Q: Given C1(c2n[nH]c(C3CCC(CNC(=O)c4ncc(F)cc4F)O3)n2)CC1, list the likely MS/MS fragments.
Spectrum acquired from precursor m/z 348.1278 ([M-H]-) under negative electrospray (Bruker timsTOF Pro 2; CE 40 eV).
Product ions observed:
256.064 [0.02], 233.104 [0.02] [C11H13N4O2-],
179.026 [0.02] [C8H4FN2O2-], 151.031 [0.05] [C7H4FN2O-],
148.088 [1.00] [C8H10N3-], 147.080 [0.02],
136.051 [0.04] [C6H6N3O-], 136.031 [0.03],
134.072 [0.04] [C7H8N3-], 114.016 [0.12] [C5H2F2N-],
108.057 [0.04] [C5H6N3-], 74.004 [0.08] [C5N-]
Collision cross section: 175.9
